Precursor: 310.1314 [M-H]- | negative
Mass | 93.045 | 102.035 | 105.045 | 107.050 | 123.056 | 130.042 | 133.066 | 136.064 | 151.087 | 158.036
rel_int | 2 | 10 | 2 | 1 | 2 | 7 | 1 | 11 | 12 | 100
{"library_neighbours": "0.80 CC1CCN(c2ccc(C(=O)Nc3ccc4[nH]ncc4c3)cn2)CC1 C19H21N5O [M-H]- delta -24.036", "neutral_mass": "311.1382", "candidate_formulas": "C16H17N5O2 (+1.5 ppm), C11H20F3N5S (-1.5 ppm), C12H23ClFN3O3 (-8.1 ppm); 27 CHNOPSFCl formulas within 10 ppm", "formula": "C16H17N5O2", "fragments": "158.036 C8H4N3O-; 151.087 C8H11N2O-; 130.042 C7H4N3-; 102.035 C7H4N-", "smiles": "CCc1n[nH]c(=O)c(C(=O)Nc2ccc3[nH]ncc3c2)c1CC", "instrument": "Bruker timsTOF Pro 2", "collision_energy": "60 eV", "ccs": "178.7"}
